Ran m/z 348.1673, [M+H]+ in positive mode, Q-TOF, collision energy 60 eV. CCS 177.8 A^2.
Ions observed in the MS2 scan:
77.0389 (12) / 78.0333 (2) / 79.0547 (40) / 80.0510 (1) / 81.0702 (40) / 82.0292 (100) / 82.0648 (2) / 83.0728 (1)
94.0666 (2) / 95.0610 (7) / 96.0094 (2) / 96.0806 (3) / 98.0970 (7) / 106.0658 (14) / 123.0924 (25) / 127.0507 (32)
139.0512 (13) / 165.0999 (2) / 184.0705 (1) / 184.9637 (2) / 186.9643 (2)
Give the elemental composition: C16H21N5O4. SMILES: Cc1nc(C2(NC(=O)Cn3ccc(=O)n(C)c3=O)CCCCC2)no1.
